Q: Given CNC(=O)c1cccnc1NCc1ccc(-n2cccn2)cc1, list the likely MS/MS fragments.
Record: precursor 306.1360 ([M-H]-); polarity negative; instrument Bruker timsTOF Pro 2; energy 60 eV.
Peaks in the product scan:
{"data": {"67.0295": [30, "C3H3N2-"], "142.0523": [100, "C9H6N2-"], "143.0610": [78, "C9H7N2-"]}}
